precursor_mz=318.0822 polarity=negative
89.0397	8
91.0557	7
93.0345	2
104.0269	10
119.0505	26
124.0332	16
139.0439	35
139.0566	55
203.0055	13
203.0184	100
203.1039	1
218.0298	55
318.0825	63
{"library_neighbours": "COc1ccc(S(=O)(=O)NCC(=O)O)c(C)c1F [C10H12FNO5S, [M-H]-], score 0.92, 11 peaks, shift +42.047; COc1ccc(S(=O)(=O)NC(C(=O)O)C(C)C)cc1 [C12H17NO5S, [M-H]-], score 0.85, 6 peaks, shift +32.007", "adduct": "[M-H]-", "formula": "C13H18FNO5S", "fragments": "218.0298 C8H9FNO3S-; 203.0184 C8H8FO3S-; 139.0566 C8H8FO-", "rdbe": "5", "groups": "carboxylic acid, methoxy, sulfonamide, benzene ring, aryl fluoride", "smiles": "COc1ccc(S(=O)(=O)NC(C(=O)O)C(C)C)c(C)c1F", "name": "(2S)-2-(3-fluoro-4-methoxy-2-methylbenzenesulfonamido)-3-methylbutanoic acid", "instrument": "Bruker timsTOF Pro 2", "collision_energy": "20/40/60 eV combined", "ccs": "168.5"}
